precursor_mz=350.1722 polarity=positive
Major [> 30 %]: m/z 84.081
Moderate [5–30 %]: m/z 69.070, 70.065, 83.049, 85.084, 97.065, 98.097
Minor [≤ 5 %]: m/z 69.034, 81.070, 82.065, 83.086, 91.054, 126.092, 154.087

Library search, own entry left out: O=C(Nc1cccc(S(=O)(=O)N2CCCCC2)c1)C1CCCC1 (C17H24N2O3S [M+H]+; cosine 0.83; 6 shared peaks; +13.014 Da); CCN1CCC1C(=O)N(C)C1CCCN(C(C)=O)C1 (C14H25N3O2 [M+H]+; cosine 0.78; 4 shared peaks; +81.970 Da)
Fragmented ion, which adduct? [M+H-NH3]+
exact_mass_neutral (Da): 366.1903
Formula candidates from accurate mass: C23H24F2N2 (+2.0 ppm), C17H26N4O5 (+3.1 ppm), C17H26F4N2O2 (-4.3 ppm), C12H24F2N8O3 (-6.7 ppm); 50 CHNOPSFCl formulas within 10 ppm
Formula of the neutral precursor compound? C17H26N4O5
Key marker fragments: 84.081 = tetrahydropyridinium (piperidine type)
Structure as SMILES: CCC1(CC)C(=O)N(C)C(=O)N(CC(=O)N2CCCCC2C(N)=O)C1=O
Instrument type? Bruker timsTOF Pro 2
Energy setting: 60 eV
Collision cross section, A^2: 178.7
